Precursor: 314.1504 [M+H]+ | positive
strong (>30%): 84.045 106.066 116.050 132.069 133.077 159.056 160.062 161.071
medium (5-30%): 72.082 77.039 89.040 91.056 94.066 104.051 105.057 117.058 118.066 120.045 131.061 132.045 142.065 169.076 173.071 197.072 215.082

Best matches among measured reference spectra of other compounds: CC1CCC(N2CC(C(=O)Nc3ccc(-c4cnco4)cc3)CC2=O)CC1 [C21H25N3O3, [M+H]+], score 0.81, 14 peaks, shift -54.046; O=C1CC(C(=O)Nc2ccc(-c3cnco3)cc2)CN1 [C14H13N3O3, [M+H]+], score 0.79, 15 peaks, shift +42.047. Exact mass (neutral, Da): 313.1426. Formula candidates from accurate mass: C17H19N3O3 (+1.5 ppm), C16H24ClNO3 (-4.3 ppm), C12H19F4N3O2 (+5.7 ppm), C14H23N3O3S (-9.2 ppm); 34 CHNOPSFCl formulas within 10 ppm. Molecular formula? C17H19N3O3. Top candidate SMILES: CC(C)N1CC(C(=O)Nc2ccc(-c3cnco3)cc2)CC1=O. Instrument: Bruker timsTOF Pro 2. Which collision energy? 60 eV. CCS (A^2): 184.1.
